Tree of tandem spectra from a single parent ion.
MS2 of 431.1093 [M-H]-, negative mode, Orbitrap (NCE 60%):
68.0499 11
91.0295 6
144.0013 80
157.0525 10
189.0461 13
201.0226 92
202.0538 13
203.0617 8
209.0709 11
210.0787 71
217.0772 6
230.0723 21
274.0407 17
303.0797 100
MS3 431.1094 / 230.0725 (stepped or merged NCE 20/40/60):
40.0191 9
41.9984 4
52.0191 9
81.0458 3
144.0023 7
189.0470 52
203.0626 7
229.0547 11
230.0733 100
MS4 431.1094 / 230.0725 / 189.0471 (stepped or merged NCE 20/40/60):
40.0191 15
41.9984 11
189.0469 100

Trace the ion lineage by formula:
C21H18ClF2N4O2-, minus C6H10ClF2NO2 gives C15H8N3-, minus C2H3N gives C13H5N2-
{"formula": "C21H19ClF2N4O2", "smiles": "O=C(CN1CCC2(CC1)N=C(c1cccc(F)c1)C(=O)N2)Nc1ccc(F)c(Cl)c1"}
